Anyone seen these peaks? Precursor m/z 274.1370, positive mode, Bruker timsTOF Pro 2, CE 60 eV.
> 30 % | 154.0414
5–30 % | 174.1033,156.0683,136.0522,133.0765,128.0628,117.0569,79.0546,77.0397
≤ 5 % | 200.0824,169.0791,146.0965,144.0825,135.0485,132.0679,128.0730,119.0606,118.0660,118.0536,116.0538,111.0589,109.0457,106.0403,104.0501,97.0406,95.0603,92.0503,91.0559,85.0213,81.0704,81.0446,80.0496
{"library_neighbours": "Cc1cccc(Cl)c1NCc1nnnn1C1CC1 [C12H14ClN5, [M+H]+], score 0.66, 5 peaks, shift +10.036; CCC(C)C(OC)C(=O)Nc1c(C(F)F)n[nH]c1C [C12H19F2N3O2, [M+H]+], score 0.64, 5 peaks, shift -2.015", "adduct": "[M+H]+", "formula": "C12H17F2N3O2", "fragments": "154.0414 C6H5FN3O+, 106.0403 C5H4N3+, 81.0704 C6H9+, 80.0496 C5H6N+, 79.0546 C6H7+", "rdbe": "5", "groups": "amide, alcohol, pyrazole", "name": "N-[3-(difluoromethyl)-5-methyl-1H-pyrazol-4-yl]-2-(1-hydroxycyclopentyl)acetamide", "smiles": "Cc1[nH]nc(C(F)F)c1NC(=O)CC1(O)CCCC1"}
